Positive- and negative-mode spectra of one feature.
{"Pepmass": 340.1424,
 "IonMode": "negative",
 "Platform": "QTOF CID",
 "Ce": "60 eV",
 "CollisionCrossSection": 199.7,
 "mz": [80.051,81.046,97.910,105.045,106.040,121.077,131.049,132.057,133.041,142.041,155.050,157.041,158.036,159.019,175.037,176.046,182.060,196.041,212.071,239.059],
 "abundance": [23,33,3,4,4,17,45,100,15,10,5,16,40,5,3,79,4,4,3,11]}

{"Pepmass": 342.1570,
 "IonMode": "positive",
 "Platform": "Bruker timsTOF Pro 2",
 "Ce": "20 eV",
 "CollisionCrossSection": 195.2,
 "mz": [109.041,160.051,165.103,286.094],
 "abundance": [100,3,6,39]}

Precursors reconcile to 341.1497 from 340.1424 as [M-H]-, 341.1497 from 342.1570 as [M+H]+.
Question: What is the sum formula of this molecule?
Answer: C17H19N5O3
Question: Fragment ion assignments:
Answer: from the [M+H]+ precursor, 286.094 C13H12N5O3+, 165.103 C9H13N2O+, 109.041 C5H5N2O+
Question: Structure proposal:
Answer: Cc1cc(C(=O)Nc2ccc(-c3noc(=O)[nH]3)cc2)nn1C(C)(C)C
